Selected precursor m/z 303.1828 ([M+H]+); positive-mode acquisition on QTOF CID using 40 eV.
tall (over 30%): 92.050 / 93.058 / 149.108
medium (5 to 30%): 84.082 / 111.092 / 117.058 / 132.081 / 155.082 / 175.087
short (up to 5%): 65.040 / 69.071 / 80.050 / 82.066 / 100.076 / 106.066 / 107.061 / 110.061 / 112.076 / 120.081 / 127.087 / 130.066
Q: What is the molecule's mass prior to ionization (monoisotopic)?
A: 302.1743
Q: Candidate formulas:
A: C16H22N4O2 (+4.1 ppm), C13H26ClF3N2 (+6.2 ppm), C15H26O6 (+8.6 ppm), C13H23F5N2 (-8.7 ppm), C21H22N2 (-9.2 ppm); 18 CHNOPSFCl formulas within 10 ppm
Q: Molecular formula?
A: C16H22N4O2
Q: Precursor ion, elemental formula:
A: C16H23N4O2+
Q: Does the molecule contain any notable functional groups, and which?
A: lactam; urea; pyridine
Q: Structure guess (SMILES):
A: O=C1NCCCCC1NC(=O)N(Cc1ccccn1)C1CC1
Q: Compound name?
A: 3-cyclopropyl-1-(2-oxoazepan-3-yl)-3-[(pyridin-2-yl)methyl]urea
